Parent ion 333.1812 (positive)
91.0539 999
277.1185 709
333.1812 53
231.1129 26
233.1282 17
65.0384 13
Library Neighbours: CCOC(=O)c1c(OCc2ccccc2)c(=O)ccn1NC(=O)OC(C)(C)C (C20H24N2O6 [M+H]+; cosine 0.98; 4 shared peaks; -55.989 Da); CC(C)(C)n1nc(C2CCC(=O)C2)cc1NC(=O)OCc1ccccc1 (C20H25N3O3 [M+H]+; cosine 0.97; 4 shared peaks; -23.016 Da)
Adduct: [M+H]+
Candidate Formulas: C18H24N2O4 (+1.0 ppm), C19H20N6 (-3.1 ppm), C12H25N6O3P (+4.1 ppm); 18 CHNOPSFCl formulas within 5 ppm
Formula: C18H24N2O4
Neutral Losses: C4H8 (butene) to 277.1185
Diagnostic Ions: 91.0539 = benzyl/tropylium
Smiles: CC(C)(C)OC(=O)N1CC2CC1C(C(=O)O)N2Cc1ccccc1
Instrument: Orbitrap ID-X
Collision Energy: stepped or merged NCE 20/30/60
